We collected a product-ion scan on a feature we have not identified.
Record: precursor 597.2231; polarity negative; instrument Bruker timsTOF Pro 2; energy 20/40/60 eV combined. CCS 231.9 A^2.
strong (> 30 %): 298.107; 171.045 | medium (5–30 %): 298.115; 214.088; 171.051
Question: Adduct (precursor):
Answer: [2M-H]-
Question: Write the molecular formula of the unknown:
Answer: C17H17NO4
Question: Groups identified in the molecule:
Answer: carboxylic acid; amide; benzene ring; morpholine
Question: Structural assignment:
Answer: O=C(O)CC1CN(C(=O)c2ccc3ccccc3c2)CCO1
Question: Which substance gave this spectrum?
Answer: 2-[4-(naphthalene-2-carbonyl)morpholin-2-yl]acetic acid
